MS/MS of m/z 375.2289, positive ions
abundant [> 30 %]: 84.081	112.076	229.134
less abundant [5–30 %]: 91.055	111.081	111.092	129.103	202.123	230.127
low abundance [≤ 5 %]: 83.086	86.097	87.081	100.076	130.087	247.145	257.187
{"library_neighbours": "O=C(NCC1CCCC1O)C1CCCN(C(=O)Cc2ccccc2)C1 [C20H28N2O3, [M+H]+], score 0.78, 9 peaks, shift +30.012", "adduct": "[M+H]+", "neutral_mass": "374.2206", "candidate_formulas": "C14H27F5N6 (-0.3 ppm), C21H30N2O4 (+2.8 ppm), C14H27FN8O3 (+7.0 ppm), C21H33ClF2O (+7.5 ppm); 41 CHNOPSFCl formulas within 10 ppm", "formula": "C21H30N2O4", "precursor_ion": "C21H31N2O4+", "diagnostic_ions": "91.055 = benzyl/tropylium; 84.081 = tetrahydropyridinium (piperidine type)", "smiles": "CCC(CC)(CC(=O)O)NC(=O)C1CCCN(C(=O)Cc2ccccc2)C1", "instrument": "Bruker timsTOF Pro 2", "collision_energy": "40 eV", "ccs": "186.7"}
